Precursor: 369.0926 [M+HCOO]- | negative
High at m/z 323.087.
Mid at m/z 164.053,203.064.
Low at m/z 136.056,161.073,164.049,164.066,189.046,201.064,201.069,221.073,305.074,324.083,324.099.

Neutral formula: C15H17FN2O3S. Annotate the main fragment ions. 323.087 C15H16FN2O3S-; 305.074 C15H14FN2O2S-; 203.064 C11H11N2S-. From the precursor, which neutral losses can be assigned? CH2O2 (formic acid from the adduct) to 323.087. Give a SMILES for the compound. O=C1CCc2cc(C(=O)NCC3(O)CCSC3)c(F)cc2N1. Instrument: Bruker timsTOF Pro 2. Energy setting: 40 eV. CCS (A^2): 184.8.
